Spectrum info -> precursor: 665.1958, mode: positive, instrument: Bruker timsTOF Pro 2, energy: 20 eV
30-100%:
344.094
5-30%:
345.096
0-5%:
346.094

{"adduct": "[2M+Na]+", "neutral_mass": "321.1035", "formula": "C16H19NO4S"}
